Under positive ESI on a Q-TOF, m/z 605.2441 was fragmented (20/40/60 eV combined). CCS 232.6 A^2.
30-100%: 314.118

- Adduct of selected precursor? [2M+H]+
- What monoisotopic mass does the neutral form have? 302.1179
- What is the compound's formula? C15H15FN4O2
- IHD? 10
